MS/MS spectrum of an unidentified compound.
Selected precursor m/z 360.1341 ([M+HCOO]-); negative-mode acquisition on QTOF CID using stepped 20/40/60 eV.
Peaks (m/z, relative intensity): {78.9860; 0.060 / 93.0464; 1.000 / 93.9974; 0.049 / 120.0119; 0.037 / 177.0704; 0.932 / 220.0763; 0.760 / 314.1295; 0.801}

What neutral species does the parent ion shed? CH2O2 (formic acid from the adduct) to 314.1295
Elemental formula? C12H21N5O3S
Resolved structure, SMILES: CC(NC(=O)N1CCCN(S(C)(=O)=O)CC1)c1cn[nH]c1
